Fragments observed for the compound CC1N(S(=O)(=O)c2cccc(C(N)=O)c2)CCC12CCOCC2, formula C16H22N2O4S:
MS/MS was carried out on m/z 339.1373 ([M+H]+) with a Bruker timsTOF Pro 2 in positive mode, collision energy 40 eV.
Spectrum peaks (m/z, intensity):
92.0503 [23] | 93.0705 [16] | 95.0860 [21] | 103.0188 [16] | 109.1020 [8] | 120.0453 [100] | 184.0068 [36] | 213.0334 [7]
Collision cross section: 176.5
